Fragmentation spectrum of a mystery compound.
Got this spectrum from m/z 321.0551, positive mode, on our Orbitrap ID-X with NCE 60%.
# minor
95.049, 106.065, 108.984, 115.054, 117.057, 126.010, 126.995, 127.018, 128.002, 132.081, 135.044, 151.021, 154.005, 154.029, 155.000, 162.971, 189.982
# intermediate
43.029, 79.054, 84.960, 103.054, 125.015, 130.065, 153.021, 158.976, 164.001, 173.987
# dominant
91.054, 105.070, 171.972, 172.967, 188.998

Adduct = [M+H]+
Fragments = 188.998 C7H7Cl2N2+, 171.972 C7H4Cl2N+, 153.021 C7H6ClN2+, 105.070 C8H9+, 103.054 C8H7+, 91.054 C7H7+, 79.054 C6H7+, 43.029 CH3N2+
Formula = C16H14Cl2N2O
Rdbe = 10
Smiles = O=C(CCc1ccccc1)NN=Cc1cccc(Cl)c1Cl
